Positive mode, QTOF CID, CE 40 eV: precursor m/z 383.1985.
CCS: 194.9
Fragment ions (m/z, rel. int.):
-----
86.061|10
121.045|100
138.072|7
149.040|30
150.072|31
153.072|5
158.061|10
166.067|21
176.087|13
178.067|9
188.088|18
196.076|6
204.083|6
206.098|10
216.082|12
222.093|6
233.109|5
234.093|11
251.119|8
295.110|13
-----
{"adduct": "[M+H]+", "formula": "C19H27FN2O5", "precursor_ion": "C19H28FN2O5+", "fragments": "150.072 C9H9FN+, 149.040 C9H6FO+, 121.045 C8H6F+", "rdbe": "7", "smiles": "COC(C)(C(=O)NCC1(O)CN(C(=O)OC(C)(C)C)C1)c1ccccc1F", "name": "tert-butyl 3-{[2-(2-fluorophenyl)-2-methoxypropanamido]methyl}-3-hydroxyazetidine-1-carboxylate"}
